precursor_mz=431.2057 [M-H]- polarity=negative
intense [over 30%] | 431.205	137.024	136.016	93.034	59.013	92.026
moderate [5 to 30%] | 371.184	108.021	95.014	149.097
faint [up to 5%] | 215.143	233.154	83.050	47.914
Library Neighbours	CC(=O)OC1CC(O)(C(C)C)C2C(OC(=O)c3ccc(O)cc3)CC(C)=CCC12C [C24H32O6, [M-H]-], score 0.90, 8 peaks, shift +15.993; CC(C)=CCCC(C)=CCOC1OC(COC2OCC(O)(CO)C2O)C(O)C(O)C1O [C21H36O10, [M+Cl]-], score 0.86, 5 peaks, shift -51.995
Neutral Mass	432.2148
Formula	C24H32O7
Smiles	CC(=O)OC1CC(O)(C(C)C)C2C(OC(=O)c3ccc(O)cc3)CC3(C)OC3CC12C
Instrument	Orbitrap ID-X
Collision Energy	NCE 20/45/60 merged
